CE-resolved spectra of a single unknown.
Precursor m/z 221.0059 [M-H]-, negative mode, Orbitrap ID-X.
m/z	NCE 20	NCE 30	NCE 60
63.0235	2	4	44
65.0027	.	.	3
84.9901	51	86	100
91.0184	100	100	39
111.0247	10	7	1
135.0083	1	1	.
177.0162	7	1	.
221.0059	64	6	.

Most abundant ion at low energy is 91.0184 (C6H3O-); at high energy it is 84.9901 (CF3O-).
- what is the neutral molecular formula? C8H5F3O4
- SMILES: O=C(O)c1cc(O)cc(OC(F)(F)F)c1
- Substance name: 3-hydroxy-5-(trifluoromethoxy)benzoic acid
